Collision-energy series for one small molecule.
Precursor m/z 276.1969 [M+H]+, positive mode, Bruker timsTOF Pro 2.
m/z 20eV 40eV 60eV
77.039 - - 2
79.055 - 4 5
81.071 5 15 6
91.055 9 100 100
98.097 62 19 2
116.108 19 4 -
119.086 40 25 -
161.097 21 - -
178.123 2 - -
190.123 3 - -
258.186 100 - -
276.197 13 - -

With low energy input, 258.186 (C17H24NO+) is the prominent product ion; with high energy input, 91.055 (C7H7+) is.
Annotated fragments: 258.186 C17H24NO+; 161.097 C11H13O+; 119.086 C9H11+; 116.108 C6H14NO+; 98.097 C6H12N+; 91.055 C7H7+; 81.071 C6H9+. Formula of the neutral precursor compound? C17H25NO2. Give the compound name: N-[(2-hydroxycyclopentyl)methyl]-3-phenylpentanamide. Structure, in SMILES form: N(CC1CCCC1O)C(=O)CC(CC)c1ccccc1.
